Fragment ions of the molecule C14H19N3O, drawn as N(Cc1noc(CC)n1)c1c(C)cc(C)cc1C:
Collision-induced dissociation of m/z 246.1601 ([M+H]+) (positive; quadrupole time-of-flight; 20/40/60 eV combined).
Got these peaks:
mass: 77.0392,91.0547,103.0548,119.0855,120.0821,131.0702,134.0969,135.1044,146.0956,148.1124,157.0764,158.0834,173.1075,174.1035,190.1341,231.1369
RelativeIntensity: 7,20,5,22,25,5,10,23,10,100,5,8,8,18,11,22
assignment: C6H5+,-,C8H7+,C9H11+,C8H10N+,-,C9H12N+,C9H13N+,C10H12N+,C10H14N+,-,-,-,C10H12N3+,C11H16N3+,C13H17N3O+
Ion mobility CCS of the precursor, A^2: 161.0
